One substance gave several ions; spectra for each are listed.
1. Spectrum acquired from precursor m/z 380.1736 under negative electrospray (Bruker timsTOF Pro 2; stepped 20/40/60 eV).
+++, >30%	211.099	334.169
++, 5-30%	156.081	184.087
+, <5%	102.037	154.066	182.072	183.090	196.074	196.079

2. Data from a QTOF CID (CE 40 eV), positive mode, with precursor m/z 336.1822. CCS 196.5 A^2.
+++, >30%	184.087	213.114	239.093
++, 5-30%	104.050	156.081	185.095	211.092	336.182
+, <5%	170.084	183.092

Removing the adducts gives 335.1754 from 380.1736 as [M+HCOO]-, 335.1749 from 336.1822 as [M+H]+.
formula: C19H21N5O
fragments: from the [M+HCOO]- precursor, 334.169 C19H20N5O-, 211.099 C12H11N4-, 184.087 C11H10N3-
smiles: O=C(NC1CC=CCC1)N1CCc2nnc(-c3ccncc3)cc2C1
name: N-(cyclohex-3-en-1-yl)-3-(pyridin-4-yl)-5H,6H,7H,8H-pyrido[4,3-c]pyridazine-6-carboxamide
